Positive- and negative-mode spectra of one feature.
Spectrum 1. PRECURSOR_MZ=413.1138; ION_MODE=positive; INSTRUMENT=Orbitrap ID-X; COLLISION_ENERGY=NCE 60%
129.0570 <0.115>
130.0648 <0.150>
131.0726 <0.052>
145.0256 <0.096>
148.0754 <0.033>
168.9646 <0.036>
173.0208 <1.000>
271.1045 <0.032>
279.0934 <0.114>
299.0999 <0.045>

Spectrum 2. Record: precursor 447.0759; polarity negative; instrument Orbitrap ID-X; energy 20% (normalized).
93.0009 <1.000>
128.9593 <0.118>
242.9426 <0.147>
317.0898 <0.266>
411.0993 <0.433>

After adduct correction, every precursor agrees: 412.1065 from 413.1138 as [M+H]+; 412.1065 from 447.0759 as [M+Cl]-.
Question: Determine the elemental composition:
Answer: C19H19F3N2O3S
Question: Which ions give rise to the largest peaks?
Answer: from the [M+H]+ precursor, 279.0934 C17H12FN2O+; 173.0208 C8H4F3O+; 145.0256 C7H4F3+; 130.0648 C9H8N+; 129.0570 C9H7N+
Question: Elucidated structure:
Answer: CCS(=O)(=O)N1CCCc2cc(NC(=O)c3ccccc3C(F)(F)F)ccc21
